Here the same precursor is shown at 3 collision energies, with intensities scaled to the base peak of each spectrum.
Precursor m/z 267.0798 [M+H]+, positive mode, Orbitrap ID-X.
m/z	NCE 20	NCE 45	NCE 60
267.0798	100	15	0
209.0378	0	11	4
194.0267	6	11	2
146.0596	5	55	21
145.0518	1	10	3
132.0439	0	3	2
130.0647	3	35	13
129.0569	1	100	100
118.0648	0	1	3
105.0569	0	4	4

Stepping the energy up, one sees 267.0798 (C12H15N2O3S+) lose its lead to 129.0569 (C9H7N+).
Empirical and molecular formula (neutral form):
C12H14N2O3S
Output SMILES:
COCCNS(=O)(=O)c1cccc2cnccc12
What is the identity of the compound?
N-(2-methoxyethyl)isoquinoline-5-sulfonamide
